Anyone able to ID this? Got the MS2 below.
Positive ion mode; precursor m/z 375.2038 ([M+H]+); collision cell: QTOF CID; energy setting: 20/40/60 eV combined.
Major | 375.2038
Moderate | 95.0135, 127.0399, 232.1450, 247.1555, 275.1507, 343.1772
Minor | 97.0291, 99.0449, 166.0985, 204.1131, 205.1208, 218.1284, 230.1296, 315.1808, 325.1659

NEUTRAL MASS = 374.1954
PRECURSOR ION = C19H27N4O4+
FRAGMENTS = 343.1772 C18H23N4O3+; 275.1507 C14H19N4O2+; 127.0399 C6H7O3+
NEUTRAL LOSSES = CH4O (methanol) to 343.1772
FORMULA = C19H26N4O4
RDBE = 9
GROUPS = ester, amide, methoxy, piperidine, morpholine, pyrimidine
SMILES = COC(=O)C1(C(=O)N2CCC(c3nccc(N4CCOCC4)n3)CC2)CC1
